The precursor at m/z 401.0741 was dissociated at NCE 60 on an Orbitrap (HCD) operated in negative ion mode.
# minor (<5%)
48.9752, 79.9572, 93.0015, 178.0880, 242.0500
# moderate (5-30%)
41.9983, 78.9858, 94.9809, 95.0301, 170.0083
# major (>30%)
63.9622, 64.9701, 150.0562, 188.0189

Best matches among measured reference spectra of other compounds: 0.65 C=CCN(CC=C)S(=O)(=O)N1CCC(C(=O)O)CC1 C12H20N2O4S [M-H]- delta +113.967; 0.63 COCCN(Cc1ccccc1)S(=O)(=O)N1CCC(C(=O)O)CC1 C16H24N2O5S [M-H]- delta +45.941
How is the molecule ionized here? [M+Cl]-
Molecule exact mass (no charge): 366.1050
What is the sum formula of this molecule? C17H19FN2O4S
Formula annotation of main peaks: 150.0562 C8H8NO2-, 64.9701 HO2S-, 63.9622 O2S-
Which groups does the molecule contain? amide; methoxy; sulfonamide; benzene ring; aryl fluoride
Predicted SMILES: COc1cccc(C(=O)NCCS(=O)(=O)NCc2ccc(F)cc2)c1
